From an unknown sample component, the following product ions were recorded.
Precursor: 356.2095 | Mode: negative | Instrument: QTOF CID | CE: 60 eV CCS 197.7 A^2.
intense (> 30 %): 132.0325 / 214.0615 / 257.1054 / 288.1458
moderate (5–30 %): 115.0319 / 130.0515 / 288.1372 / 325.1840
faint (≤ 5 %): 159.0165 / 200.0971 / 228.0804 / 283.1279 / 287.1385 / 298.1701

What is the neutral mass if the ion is [M-H]-? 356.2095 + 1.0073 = 357.2168 Da.
29 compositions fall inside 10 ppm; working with C19H27N5O2 (+0.8 ppm; RDBE 9).
Breaking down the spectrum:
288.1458 C14H18N5O2-, loss of C5H8
287.1385 C14H17N5O2-, loss of C5H9
257.1054 C13H13N4O2-, loss of C6H13N
214.0615 C11H8N3O2-, loss of C8H18N2
Annotated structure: 5-[2-(aminomethyl)-4-methylpiperazine-1-carbonyl]-1-cyclopentyl-2,3-dihydro-1H-1,3-benzodiazol-2-one (C19H27N5O2), CN1CCN(C(=O)c2ccc3c(c2)[nH]c(=O)n3C2CCCC2)C(CN)C1
